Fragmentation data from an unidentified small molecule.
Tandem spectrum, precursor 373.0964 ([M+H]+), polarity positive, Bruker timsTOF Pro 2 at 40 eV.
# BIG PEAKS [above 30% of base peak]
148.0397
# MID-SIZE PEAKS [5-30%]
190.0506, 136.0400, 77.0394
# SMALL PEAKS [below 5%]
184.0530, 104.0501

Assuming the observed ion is [M+H]+, M is 373.0964 - 1.0073 = 372.0891 Da.
Mass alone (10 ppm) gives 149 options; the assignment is C19H17ClN2O4, error +3.9 ppm, RDBE 12.
Interpreting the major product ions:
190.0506 C10H8NO3+, loss of C9H10ClNO
148.0397 C8H6NO2+, loss of C11H12ClNO2
136.0400 C7H6NO2+, loss of C12H12ClNO2
104.0501 C7H6N+, loss of C12H12ClNO4
77.0394 C6H5+, loss of C13H13ClN2O4; phenyl
Bond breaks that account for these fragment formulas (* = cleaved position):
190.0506 *C(=O)CCn1c(=O)oc2ccccc21
148.0397 *Cn1c(=O)oc2ccccc21
136.0400 *n1c(=O)oc2ccccc21
The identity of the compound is n1(CCC(=O)N2CC(C)Oc3ccc(Cl)cc32)c(=O)oc2ccccc21, formula C19H17ClN2O4.
